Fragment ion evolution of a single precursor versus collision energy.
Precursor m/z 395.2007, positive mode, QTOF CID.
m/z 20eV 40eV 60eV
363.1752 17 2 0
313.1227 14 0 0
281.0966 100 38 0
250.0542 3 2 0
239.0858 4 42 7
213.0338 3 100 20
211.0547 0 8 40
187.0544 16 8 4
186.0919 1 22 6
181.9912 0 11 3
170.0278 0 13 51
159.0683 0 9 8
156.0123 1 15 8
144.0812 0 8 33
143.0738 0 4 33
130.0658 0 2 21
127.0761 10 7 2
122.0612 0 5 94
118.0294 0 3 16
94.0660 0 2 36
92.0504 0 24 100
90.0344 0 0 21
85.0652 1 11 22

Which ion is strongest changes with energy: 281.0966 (C13H17N2O3S+) at the low end, 92.0504 (C6H6N+) at the high end.
1. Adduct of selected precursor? [M+H]+
2. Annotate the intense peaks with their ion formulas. 363.1752 C19H27N2O3S+; 313.1227 C14H21N2O4S+; 281.0966 C13H17N2O3S+; 186.0919 C12H12NO+; 181.9912 C7H4NO3S+; 170.0278 C7H8NO2S+; 156.0123 C6H6NO2S+; 144.0812 C10H10N+
3. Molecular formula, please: C20H30N2O4S
4. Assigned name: N-{3-[cyclohexyl(methyl)sulfamoyl]phenyl}-2-(1-methoxycyclobutyl)acetamide
5. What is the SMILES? COC1(CC(=O)Nc2cccc(S(=O)(=O)N(C)C3CCCCC3)c2)CCC1
